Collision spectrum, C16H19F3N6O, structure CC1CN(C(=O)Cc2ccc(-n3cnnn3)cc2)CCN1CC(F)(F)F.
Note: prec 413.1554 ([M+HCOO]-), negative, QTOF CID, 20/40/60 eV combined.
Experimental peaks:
367.149 100
157.042 49
129.045 32
339.143 9
338.140 4
110.061 3
319.138 2
CCS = 196.1
